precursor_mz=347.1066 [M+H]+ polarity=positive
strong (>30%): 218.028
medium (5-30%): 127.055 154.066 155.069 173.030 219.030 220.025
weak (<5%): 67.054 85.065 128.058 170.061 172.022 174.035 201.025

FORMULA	C17H18N2O4S
RDBE	10
SMILES	O1CCC(NC(=O)CN2c3cccc4cccc(c34)S2(=O)=O)CC1
INSTRUMENT	Bruker timsTOF Pro 2
COLLISION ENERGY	40 eV
CCS	176.3
